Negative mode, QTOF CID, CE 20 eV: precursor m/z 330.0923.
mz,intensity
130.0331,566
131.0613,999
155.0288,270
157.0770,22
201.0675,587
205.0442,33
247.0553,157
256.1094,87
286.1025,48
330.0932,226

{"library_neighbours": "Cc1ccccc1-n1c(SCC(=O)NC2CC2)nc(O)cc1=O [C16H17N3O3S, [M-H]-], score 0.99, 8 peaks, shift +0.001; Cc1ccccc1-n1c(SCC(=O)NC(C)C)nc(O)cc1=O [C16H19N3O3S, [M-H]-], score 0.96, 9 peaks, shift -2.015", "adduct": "[M-H]-", "candidate_formulas": "C16H17N3O3S (+1.6 ppm), C13H18FN3O4S (-1.9 ppm), C13H21ClF3NOS (+3.4 ppm), C14H22NO4PS (-3.4 ppm), C11H23FNO5PS (-6.9 ppm); 65 CHNOPSFCl formulas within 10 ppm", "formula": "C16H17N3O3S", "smiles": "C=CCNC(=O)CSc1nc(O)cc(=O)n1-c1ccccc1C"}
